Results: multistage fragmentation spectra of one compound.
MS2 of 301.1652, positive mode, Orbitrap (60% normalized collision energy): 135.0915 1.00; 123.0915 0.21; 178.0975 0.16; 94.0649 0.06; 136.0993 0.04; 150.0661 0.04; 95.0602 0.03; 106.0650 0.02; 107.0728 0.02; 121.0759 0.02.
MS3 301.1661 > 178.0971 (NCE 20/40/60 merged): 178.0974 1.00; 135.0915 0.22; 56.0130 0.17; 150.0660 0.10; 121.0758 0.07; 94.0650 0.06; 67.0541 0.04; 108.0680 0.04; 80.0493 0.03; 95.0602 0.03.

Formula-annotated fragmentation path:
C16H21N4O2+ -(C7H9NO)-> C9H12N3O+
Q: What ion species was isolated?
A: [M+H]+
Q: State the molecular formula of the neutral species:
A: C16H20N4O2
Q: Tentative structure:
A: Cn1nc2c(c1CNC(=O)c1noc3c1CCCC3)CCC2
